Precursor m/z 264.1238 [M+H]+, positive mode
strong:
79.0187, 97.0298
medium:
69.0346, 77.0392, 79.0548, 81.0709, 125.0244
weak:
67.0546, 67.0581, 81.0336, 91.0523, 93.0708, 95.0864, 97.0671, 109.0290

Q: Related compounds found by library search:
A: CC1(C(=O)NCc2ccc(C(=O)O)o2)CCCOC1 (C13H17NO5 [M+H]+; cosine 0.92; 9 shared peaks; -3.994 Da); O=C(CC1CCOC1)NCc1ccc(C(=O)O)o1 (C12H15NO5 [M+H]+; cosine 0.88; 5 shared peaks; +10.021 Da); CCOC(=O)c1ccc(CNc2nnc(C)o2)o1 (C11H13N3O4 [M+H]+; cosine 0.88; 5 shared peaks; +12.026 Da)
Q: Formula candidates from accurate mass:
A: C7H14F5N5 (-1.6 ppm), C14H17NO4 (+2.9 ppm), C5H16F3N7S (+9.6 ppm); 16 CHNOPSFCl formulas within 10 ppm
Q: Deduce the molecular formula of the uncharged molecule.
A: C14H17NO4
Q: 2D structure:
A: O=C(CC1=CCCCC1)NCc1ccc(C(=O)O)o1
Q: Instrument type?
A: Bruker timsTOF Pro 2
Q: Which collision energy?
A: 60 eV
